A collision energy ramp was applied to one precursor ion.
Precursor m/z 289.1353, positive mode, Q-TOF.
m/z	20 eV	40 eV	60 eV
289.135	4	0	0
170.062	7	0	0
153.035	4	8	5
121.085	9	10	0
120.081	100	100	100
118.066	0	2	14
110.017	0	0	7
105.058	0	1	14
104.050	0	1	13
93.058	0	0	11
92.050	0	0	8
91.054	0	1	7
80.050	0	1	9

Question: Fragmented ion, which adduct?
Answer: [M+H]+
Question: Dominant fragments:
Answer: 120.081 C8H10N+; 118.066 C8H8N+; 105.058 C7H7N+
Question: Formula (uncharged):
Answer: C16H17FN2O2
Question: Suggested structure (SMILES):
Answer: COc1ccc(F)cc1C(=O)NCC(C)c1ccncc1
Question: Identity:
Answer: 5-fluoro-2-methoxy-N-[2-(pyridin-4-yl)propyl]benzamide
